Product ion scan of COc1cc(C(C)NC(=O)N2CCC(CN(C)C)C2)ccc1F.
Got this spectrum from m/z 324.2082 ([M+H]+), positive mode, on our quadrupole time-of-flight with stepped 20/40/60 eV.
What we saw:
Abundant [30-100%]	138.0481; 153.0717 [C9H10FO+]; 155.1186 [C8H15N2O+]; 172.1452 [C8H18N3O+]; 324.2085 [C17H27FN3O2+]
Less abundant [5-30%]	103.0546 [C8H7+]; 109.0452 [C7H6F+]; 124.1127 [C8H14N+]
